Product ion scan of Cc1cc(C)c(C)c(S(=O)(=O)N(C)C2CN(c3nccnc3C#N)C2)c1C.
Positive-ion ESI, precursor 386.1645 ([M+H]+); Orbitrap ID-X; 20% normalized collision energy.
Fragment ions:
57.0569|8.9 "C3H7N+"
133.1005|5.5 "C10H13+"
145.0503|3.2 "C7H5N4+"
146.0580|12.2 "C7H6N4+"
151.1110|21.9
159.0661|7.6 "C8H7N4+"
161.1065|7.6
188.0927|4.5 "C9H10N5+"
189.1002|11.2 "C9H11N5+"
386.1640|100.0 "C19H24N5O2S+"
